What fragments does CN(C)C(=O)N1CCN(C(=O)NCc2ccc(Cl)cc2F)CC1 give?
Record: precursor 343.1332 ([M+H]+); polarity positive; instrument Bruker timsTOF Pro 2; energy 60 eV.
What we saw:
159.0676 <2%> / 159.0420 <4%> / 143.0063 <100%> [C7H5ClF+] / 113.0718 <90%> [C5H9N2O+] / 111.9857 <3%> / 109.0490 <2%> / 108.0338 <2%> / 107.0288 <5%> [C7H4F+] / 85.0763 <6%> [C4H9N2+] / 84.0689 <6%> [C4H8N2+] / 83.0616 <4%> [C4H7N2+] / 81.0137 <2%> / 72.0456 <96%> [C3H6NO+] / 71.0610 <12%> [C3H7N2+] / 70.0654 <4%> [C4H8N+] / 70.0295 <5%> [C3H4NO+] / 68.0521 <3%>
